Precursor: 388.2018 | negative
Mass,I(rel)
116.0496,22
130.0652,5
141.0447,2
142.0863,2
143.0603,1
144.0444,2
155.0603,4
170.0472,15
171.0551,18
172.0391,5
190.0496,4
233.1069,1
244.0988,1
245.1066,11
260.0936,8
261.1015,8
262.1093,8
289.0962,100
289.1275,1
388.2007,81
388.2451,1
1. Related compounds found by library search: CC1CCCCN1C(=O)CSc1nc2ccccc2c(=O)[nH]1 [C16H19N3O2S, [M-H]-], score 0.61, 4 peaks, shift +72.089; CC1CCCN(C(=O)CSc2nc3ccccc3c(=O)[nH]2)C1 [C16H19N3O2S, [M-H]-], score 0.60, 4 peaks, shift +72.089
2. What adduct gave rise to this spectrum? [M-H]-
3. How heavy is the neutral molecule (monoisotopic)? 389.2103
4. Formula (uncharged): C24H27N3O2
5. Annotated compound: 3-methyl-N-[5-methyl-2-(4-methylpiperidine-1-carbonyl)-1H-indol-3-yl]benzamide
6. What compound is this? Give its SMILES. c1c(C)ccc2[nH]c(C(=O)N3CCC(C)CC3)c(NC(=O)c3cccc(C)c3)c12
7. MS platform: Orbitrap ID-X
8. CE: merged NCE 20/45/60
